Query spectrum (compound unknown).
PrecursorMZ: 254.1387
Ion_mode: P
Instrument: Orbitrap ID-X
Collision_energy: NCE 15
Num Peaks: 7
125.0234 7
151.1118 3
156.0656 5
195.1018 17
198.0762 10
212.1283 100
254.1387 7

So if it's [M+H]+, the molecule itself is 254.1387 - 1.0073 = 253.1314 Da.
Considering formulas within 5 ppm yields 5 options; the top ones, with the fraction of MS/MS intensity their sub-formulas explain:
C13H19NO4 +0.1 ppm, 100%
C11H21F2NOS +0.9 ppm, 98%
C8H20ClN5O2 +3.4 ppm, 12%
C7H20N5O3P +4.1 ppm, 84%
C10H20FNO5 -4.5 ppm, 0%
Equal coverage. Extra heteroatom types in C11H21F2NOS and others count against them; C13H19NO4 stands (+0.1 ppm, RDBE 5).
Can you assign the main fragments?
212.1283 C11H18NO3+, loss of ketene (C2H2O)
198.0762 C9H12NO4+, loss of C4H8
195.1018 C11H15O3+, loss of C2H5NO
156.0656 C7H10NO3+, loss of C6H10O
125.0234 C6H5O3+, loss of C7H15NO
Putative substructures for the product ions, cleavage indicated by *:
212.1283 *NC(c1cc(OC)cc(=O)o1)C(C)CC
198.0762 *C(NC(C)=O)c1cc(OC)cc(=O)o1
195.1018 *C(c1cc(OC)cc(=O)o1)C(C)CC
156.0656 *NC(*)c1cc(OC)cc(=O)o1
Which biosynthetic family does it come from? Polyketides / Cyclic polyketides
The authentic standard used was Campyrone A, C13H19NO4, SMILES CCC(C)C(NC(C)=O)c1cc(OC)cc(=O)o1.
